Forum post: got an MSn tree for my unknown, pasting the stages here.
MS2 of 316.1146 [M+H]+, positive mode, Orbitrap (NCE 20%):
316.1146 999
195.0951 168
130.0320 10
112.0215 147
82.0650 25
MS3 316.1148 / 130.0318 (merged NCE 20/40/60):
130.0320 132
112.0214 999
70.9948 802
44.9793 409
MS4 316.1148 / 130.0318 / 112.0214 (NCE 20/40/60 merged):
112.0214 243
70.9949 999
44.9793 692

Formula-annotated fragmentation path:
C13H22N3O2S2+, minus C8H14N2OS gives C5H8NOS+, minus H2O gives C5H6NS+
{"formula": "C13H21N3O2S2", "smiles": "Cc1nc(CN2CCC(NS(=O)(=O)C3CC3)CC2)cs1"}
